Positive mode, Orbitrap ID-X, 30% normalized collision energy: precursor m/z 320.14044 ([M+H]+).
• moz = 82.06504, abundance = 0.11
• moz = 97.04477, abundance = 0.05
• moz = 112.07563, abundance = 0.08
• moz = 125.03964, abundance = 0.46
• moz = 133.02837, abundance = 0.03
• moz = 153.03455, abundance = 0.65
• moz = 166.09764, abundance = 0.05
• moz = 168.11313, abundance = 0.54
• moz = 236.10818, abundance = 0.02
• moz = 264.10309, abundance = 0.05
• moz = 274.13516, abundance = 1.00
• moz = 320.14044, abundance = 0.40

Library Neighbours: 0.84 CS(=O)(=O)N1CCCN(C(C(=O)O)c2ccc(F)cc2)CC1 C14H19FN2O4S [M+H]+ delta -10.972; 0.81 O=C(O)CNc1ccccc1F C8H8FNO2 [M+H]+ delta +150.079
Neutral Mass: 319.1332
Formula: C16H18FN3O3
Fragments: 274.13516 C15H17FN3O+; 168.11313 C8H14N3O+; 166.09764 C8H12N3O+; 153.03455 C8H6FO2+; 125.03964 C7H6FO+; 112.07563 C6H10NO+; 97.04477 C6H6F+; 82.06504 C5H8N+
Groups: carboxylic acid; tertiary amine; benzene ring; piperidine; aryl fluoride
Smiles: C1CN(C(C(=O)O)c2ccccc2F)CCC1c1nc(C)no1
